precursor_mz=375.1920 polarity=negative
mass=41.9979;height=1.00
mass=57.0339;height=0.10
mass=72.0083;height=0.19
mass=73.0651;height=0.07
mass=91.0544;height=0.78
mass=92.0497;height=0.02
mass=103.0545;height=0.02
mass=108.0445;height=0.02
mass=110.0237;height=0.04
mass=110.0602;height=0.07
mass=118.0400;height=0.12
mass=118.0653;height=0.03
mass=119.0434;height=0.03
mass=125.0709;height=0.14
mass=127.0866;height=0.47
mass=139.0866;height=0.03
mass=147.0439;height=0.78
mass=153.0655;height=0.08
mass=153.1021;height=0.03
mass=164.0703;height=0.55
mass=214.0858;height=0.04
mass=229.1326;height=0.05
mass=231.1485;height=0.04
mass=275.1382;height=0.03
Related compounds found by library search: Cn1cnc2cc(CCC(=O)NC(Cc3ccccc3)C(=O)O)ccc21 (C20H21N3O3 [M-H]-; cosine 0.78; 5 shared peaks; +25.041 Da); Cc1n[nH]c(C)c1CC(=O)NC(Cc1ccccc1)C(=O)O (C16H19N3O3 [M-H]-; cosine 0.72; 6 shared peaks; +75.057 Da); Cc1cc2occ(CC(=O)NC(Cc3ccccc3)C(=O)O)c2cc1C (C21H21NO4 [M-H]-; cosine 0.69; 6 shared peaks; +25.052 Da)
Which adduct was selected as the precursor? [M-H]-
Suggest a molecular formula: C20H28N2O5
Parent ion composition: C20H27N2O5-
Fragment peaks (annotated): 147.0439 C9H7O2-; 91.0544 C7H7-; 41.9979 CNO-
Sum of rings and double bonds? 8
Structure, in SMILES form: CC(C)(C)OC(=O)N1CCC(C(=O)NC(Cc2ccccc2)C(=O)O)CC1
Instrument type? Orbitrap ID-X
Which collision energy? 60% (normalized)
